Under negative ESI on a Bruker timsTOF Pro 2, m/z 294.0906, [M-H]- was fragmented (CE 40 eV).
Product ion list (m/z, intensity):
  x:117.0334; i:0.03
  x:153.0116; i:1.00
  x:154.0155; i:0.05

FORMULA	C15H18ClNO3
PRECURSOR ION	C15H17ClNO3-
RDBE	7
GROUPS	amide; benzene ring; aryl chloride
SMILES	CCC1(CNC(=O)C2COc3ccc(Cl)cc32)COC1
